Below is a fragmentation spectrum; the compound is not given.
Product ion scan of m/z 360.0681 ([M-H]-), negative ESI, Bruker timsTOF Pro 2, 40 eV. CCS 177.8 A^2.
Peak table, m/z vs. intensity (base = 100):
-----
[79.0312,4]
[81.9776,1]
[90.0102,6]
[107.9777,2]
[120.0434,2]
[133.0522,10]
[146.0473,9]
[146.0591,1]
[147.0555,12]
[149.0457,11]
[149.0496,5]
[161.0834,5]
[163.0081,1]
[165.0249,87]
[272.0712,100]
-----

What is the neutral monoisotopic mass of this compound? 361.0764. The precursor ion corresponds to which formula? C16H15ClN5OS-. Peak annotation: 165.0249 C6H5N4S-; 133.0522 C6H5N4-. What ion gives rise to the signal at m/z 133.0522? C6H5N4-. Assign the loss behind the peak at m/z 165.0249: C10H10ClNO. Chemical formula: C16H16ClN5OS. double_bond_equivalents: 11. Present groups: amide, thioether, benzene ring, pyrazole, pyrimidine, aryl chloride. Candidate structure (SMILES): CC(Sc1ncnc2c1cnn2C)C(=O)NCc1ccc(Cl)cc1.
